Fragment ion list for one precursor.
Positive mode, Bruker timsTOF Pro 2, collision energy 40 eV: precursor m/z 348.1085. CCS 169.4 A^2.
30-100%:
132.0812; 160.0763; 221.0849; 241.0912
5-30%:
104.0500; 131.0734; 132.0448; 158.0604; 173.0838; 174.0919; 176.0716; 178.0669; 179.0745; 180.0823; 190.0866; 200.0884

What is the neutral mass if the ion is [M+H]+? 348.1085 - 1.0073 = 347.1012 Da.
10 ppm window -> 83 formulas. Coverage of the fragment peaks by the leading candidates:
C10H17N7O5S +0.1 ppm, 100%
C18H21NO2S2 -0.4 ppm, 100%
C18H13N5O3 -1.8 ppm, 100%
C15H19F2NO4S +2.7 ppm, 100%
The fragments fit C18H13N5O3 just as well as C15H19F2NO4S, but the true formula is C15H19F2NO4S (+2.7 ppm, RDBE 6).
Fragment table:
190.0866 C11H12NO2+, loss of C4H8F2O2S
180.0823 C10H11FNO+, loss of C5H9FO3S
174.0919 C11H12NO+, loss of C4H8F2O3S
158.0604 C10H8NO+, loss of C5H12F2O3S
132.0812 C9H10N+, loss of C6H10F2O4S
We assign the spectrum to 1-[8-(difluoromethoxy)-1,2,3,4-tetrahydroquinolin-1-yl]-2-(propane-2-sulfonyl)ethan-1-one, formula C15H19F2NO4S, SMILES CC(C)S(=O)(=O)CC(=O)N1CCCc2cccc(OC(F)F)c21.
Isomers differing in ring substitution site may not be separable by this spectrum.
